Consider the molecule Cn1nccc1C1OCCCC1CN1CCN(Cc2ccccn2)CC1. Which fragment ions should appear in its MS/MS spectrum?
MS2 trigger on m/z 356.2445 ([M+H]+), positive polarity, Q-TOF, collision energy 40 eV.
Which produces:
**high (above 30% of base peak)** 190.1342; 98.0844; 147.0915
**mid (5-30%)** 97.0767; 135.0921; 133.0762; 356.2443; 92.0504; 118.0652; 179.1192; 85.0768; 80.0500
